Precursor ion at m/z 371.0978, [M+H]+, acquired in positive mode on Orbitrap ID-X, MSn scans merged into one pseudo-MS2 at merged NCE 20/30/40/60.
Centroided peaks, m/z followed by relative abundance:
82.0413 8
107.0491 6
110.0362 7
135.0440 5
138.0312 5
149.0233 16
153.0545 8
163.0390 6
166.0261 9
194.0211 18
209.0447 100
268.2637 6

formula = C16H18O10
smiles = C1(O)C(Oc2c(O)c(OC)cc3ccc(=O)oc23)OC(CO)C(O)C1O
name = Fraxin
